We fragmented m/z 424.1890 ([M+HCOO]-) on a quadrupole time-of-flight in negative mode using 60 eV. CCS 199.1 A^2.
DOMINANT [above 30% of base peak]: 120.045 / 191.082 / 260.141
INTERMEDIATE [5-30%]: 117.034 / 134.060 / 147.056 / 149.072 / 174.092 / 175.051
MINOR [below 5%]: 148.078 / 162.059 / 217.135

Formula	C22H25N3O3
Smiles	NC(=O)c1ccc(CNC(=O)C2CCCN(C(=O)Cc3ccccc3)C2)cc1
Name	N-[(4-carbamoylphenyl)methyl]-1-(2-phenylacetyl)piperidine-3-carboxamide
